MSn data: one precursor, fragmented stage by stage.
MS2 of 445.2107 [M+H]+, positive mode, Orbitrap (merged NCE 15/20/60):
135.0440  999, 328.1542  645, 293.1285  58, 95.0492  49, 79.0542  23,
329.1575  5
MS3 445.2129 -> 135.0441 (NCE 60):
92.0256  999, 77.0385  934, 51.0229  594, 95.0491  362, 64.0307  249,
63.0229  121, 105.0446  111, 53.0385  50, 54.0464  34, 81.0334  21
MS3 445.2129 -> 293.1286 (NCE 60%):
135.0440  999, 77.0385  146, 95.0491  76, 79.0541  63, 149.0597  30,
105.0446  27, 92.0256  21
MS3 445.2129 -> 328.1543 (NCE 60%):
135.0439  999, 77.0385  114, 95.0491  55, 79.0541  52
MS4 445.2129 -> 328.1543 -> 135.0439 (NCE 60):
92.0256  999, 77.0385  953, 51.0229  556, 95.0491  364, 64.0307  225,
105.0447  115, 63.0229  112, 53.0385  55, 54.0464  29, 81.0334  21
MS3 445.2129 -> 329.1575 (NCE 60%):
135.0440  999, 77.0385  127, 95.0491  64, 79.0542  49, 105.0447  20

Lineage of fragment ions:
C27H29N2O4+ -(C19H22N2O2)-> C8H7O2+
C27H29N2O4+ -(C9H12O2)-> C18H17N2O2+
C27H29N2O4+ -(C8H7N)-> C19H22NO4+ -(C11H15NO2)-> C8H7O2+
FORMULA	C27H28N2O4
SMILES	CCOc1ccc(C(CNC(=O)c2ccccc2OC)c2c[nH]c3ccccc23)cc1OC
